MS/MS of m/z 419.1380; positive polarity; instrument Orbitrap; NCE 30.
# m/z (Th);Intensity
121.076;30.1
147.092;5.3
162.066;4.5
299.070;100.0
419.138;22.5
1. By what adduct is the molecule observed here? [M+H]+
2. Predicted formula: C22H19ClN6O
3. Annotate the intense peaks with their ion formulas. 299.070 C15H12ClN4O+, 147.092 C9H11N2+, 121.076 C7H9N2+
4. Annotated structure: Clc1ccc(-c2nnc(-c3cccnc3N3CCN(c4ccccn4)CC3)o2)cc1
5. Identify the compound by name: 1-{3-[5-(4-CHLOROPHENYL)-1,3,4-OXADIAZOL-2-YL]PYRIDIN-2-YL}-4-(PYRIDIN-2-YL)PIPERAZINE
